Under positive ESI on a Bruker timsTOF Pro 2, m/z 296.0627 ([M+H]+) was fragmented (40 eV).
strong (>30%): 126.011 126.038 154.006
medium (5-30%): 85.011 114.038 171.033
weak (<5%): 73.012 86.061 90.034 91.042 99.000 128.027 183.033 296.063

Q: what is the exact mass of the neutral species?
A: 295.0546
Q: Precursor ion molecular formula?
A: C13H15ClN3OS+
Q: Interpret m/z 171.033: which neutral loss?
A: C6H7NS
Q: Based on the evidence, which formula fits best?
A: C13H14ClN3OS
Q: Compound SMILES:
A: Cc1nc(C)c(CNC(=O)c2cncc(Cl)c2C)s1
Q: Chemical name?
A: 5-chloro-N-[(2,4-dimethyl-1,3-thiazol-5-yl)methyl]-4-methylpyridine-3-carboxamide
